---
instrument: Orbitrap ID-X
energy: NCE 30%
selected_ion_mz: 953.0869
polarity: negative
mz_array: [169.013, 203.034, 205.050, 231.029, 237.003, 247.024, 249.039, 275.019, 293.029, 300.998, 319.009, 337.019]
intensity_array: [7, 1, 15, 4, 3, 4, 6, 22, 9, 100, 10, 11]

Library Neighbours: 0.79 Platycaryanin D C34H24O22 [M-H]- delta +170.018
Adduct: [M-H]-
Formula: C41H30O27
Precursor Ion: C41H29O27-
Fragments: 169.013 C7H5O5-
Diagnostic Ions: 169.013 = gallate
Rdbe: 27
Class: Phenylpropanoids and polyketides / Tannins
Np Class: Shikimates and Phenylpropanoids / Phenolic acids (C6-C1)
Smiles: O=C(O)CC1C(=O)OC2C3COC(=O)c4cc(O)c(O)c(O)c4-c4c(cc(O)c(O)c4O)C(=O)OC2C(OC(=O)c2cc(O)c(O)c4c2C1C(O)C(=O)O4)C(OC(=O)c1cc(O)c(O)c(O)c1)O3
Name: Chebulagic acid
